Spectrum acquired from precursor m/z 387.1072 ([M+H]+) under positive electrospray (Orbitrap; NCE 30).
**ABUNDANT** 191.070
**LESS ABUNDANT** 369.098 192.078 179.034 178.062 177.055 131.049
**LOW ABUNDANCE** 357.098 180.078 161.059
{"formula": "C20H18O8", "class": "Lignans, neolignans and related compounds > Coumarinolignans", "name": "Moluccanin", "smiles": "c12cc3ccc(=O)oc3cc1OC(c1cc(OC)c(O)c(OC)c1)C(CO)O2", "reported_from": "Aleurites moluccanus"}
